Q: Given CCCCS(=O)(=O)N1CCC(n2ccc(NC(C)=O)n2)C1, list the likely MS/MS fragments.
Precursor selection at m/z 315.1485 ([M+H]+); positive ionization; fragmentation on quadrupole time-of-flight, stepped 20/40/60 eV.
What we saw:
HIGH (>30%):
273.1387 [C11H21N4O2S+]
MID (5-30%):
297.1383 [C13H21N4O2S+] / 315.1490 [C13H23N4O3S+] / 70.0652 [C4H8N+] / 84.0557 [C3H6N3+] / 108.0559 [C5H6N3+] / 134.0718 [C7H8N3+] / 68.0496 [C4H6N+]
LOW (<5%):
69.0569 [C4H7N+] / 116.0168 [C4H6NOS+] / 126.0667 [C5H8N3O+]
CCS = 171.2
